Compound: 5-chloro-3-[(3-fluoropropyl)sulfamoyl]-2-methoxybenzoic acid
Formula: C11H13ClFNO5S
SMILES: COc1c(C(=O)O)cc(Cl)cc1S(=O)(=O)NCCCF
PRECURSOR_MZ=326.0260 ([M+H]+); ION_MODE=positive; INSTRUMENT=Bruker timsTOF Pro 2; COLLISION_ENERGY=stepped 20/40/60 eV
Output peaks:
x:308.0155; int:100; id:C11H12ClFNO4S+
x:90.0719; int:71
x:99.0009; int:13
x:126.9941; int:6; id:C6H4ClO+
x:111.0004; int:5
x:125.9878; int:5
x:200.9406; int:4; id:C7H2ClO3S+
x:72.9843; int:3
x:129.0102; int:3; id:C6H6ClO+
x:154.9878; int:3; id:C7H4ClO2+
x:140.9753; int:3
x:77.0396; int:3
x:154.9925; int:2
x:128.9547; int:2
